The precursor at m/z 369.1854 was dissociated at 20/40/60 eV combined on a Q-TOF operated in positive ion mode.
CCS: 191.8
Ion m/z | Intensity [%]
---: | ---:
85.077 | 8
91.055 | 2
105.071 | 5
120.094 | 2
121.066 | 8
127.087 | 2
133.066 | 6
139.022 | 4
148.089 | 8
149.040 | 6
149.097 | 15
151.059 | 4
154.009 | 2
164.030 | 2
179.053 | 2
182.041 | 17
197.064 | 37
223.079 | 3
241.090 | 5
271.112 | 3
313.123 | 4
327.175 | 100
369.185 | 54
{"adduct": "[M+H]+", "formula": "C18H28N2O4S", "fragments": "327.175 C16H27N2O3S+; 197.064 C10H13O2S+; 182.041 C9H10O2S+; 149.097 C10H13O+; 85.077 C4H9N2+", "smiles": "CCOc1ccc(C(C)(C)C)cc1S(=O)(=O)N1CCN(C(C)=O)CC1"}
